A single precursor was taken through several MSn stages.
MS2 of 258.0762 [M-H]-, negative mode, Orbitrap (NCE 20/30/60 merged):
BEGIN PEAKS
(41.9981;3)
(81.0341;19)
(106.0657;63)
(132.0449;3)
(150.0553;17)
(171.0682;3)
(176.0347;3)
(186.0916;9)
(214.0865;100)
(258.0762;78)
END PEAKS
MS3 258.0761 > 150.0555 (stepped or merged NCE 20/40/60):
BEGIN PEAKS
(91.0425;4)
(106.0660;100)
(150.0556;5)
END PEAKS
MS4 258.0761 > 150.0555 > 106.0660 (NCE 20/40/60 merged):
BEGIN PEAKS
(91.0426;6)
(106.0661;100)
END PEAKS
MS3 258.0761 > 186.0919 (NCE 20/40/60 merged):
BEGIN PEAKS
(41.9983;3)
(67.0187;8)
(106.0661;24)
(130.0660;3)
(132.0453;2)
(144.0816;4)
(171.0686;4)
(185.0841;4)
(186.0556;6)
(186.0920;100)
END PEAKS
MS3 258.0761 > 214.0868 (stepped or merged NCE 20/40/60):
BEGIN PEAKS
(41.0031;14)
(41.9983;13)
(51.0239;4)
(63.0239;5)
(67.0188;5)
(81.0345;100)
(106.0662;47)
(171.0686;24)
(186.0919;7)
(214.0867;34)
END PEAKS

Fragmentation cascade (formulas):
C14H12NO4- -(C6H4O2)-> C8H8NO2- -(CO2)-> C7H8N-
C14H12NO4- -(C2O3)-> C12H12NO-
C14H12NO4- -(CO2)-> C13H12NO2-
FORMULA: C14H13NO4
SMILES: Cc1cc(NC(=O)c2ccoc2C)ccc1C(=O)O
